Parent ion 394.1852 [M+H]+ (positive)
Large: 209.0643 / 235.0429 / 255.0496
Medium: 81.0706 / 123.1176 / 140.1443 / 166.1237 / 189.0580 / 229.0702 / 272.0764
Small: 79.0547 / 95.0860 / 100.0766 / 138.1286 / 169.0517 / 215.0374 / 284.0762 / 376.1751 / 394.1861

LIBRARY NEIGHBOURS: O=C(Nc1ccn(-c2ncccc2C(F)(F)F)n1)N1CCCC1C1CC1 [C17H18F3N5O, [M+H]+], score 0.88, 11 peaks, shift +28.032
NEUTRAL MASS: 393.1776
CANDIDATE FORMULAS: C19H22F3N5O (+0.7 ppm), C22H21F2N5 (+3.6 ppm), C15H31Cl2F2N3O2 (+4.5 ppm); 80 CHNOPSFCl formulas within 10 ppm
FORMULA: C19H22F3N5O
GROUPS: urea, pyridine, pyrrolidine, pyrazole, trifluoromethyl
SMILES: O=C(Nc1ccn(-c2ncccc2C(F)(F)F)n1)N1CCCC1C1CCCC1
NAME: 2-cyclopentyl-N-{1-[3-(trifluoromethyl)pyridin-2-yl]-1H-pyrazol-3-yl}pyrrolidine-1-carboxamide
INSTRUMENT: Bruker timsTOF Pro 2
COLLISION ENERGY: 40 eV
CCS: 190.3
